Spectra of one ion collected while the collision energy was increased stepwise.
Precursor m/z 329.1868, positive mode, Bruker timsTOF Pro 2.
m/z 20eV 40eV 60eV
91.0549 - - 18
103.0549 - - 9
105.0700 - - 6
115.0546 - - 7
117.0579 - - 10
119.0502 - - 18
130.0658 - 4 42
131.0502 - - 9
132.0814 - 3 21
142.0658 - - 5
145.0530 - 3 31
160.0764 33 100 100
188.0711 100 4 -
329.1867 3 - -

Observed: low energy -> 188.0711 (C11H10NO2+) base peak; high energy -> 160.0764 (C10H10NO+) base peak.
Ion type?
[M+H]+
Dominant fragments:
188.0711 C11H10NO2+; 160.0764 C10H10NO+; 145.0530 C9H7NO+; 132.0814 C9H10N+; 130.0658 C9H8N+; 119.0502 C8H7O+; 91.0549 C7H7+
Which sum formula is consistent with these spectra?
C19H24N2O3
Can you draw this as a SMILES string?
O=C(CN1CCc2ccccc2C1=O)N1CCC2(CCCOC2)C1
